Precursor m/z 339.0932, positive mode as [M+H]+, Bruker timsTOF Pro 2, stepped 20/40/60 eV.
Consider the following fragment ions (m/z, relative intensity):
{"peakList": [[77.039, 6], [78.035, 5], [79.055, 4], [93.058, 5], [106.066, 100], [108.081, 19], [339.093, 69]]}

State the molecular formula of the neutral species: C16H19ClN2O2S. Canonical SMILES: CCS(=O)(=O)c1cc(Cl)cc(CNCc2cccnc2C)c1. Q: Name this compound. {[3-chloro-5-(ethanesulfonyl)phenyl]methyl}[(2-methylpyridin-3-yl)methyl]amine.
